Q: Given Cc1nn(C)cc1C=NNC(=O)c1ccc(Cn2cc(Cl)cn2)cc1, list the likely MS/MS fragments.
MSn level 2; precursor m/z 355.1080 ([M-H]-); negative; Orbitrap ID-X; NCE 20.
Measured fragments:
41.998 | 4 <CNO-> / 100.990 | 50 <C3H2ClN2-> / 163.061 | 2 <C7H7N4O-> / 191.037 | 3 / 234.042 | 3 / 355.106 | 100 <C17H16ClN6O->
